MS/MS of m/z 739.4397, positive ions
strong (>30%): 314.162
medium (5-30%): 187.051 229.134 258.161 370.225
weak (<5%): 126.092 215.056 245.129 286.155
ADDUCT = [2M+H]+
FORMULA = C20H27N5O2
GROUPS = amide; benzene ring
SMILES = c1cc(C(=O)N2CCCCCC2)ccc1NC(=O)c1cn(C(C)(C)C)nn1
INSTRUMENT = Bruker timsTOF Pro 2
COLLISION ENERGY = 60 eV
CCS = 292.2
